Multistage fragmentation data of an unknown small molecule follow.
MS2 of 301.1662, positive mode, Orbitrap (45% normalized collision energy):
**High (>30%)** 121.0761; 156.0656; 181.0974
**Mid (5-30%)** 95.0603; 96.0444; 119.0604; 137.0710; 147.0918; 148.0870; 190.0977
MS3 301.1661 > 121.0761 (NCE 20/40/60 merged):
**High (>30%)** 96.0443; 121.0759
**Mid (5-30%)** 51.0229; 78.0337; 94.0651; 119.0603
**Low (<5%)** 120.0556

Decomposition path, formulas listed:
C16H21N4O2+ -(C9H12N2O2)-> C7H9N2+
{"adduct": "[M+H]+", "formula": "C16H20N4O2", "smiles": "CC(C)c1cc(C(=O)N2CCN(c3ccccn3)CC2)no1"}
